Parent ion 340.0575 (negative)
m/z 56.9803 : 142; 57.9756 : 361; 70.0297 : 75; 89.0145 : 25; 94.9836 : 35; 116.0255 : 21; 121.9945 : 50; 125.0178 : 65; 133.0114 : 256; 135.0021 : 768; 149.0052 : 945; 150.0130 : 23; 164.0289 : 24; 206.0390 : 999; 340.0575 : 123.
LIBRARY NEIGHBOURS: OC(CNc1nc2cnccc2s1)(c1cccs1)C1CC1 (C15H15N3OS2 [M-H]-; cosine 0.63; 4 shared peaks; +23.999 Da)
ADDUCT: [M-H]-
CANDIDATE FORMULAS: C15H17FNO3PS (-0.9 ppm), C11H12ClN7O4 (+2.5 ppm), C17H15N3OS2 (-2.6 ppm), C9H17ClFN7S2 (-3.4 ppm); 51 CHNOPSFCl formulas within 5 ppm
FORMULA: C17H15N3OS2
FRAGMENTS: 206.0390 C9H8N3OS-; 149.0052 C6H3N3S-; 135.0021 C6H3N2S-; 133.0114 C8H5S-; 70.0297 C3H4NO-
SMILES: c12ccccc1cc(C(C)(O)CNc1nc3cnccc3s1)s2
INSTRUMENT: Orbitrap ID-X, MSn scans merged into one pseudo-MS2
COLLISION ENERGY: NCE 20/30/40/60 merged
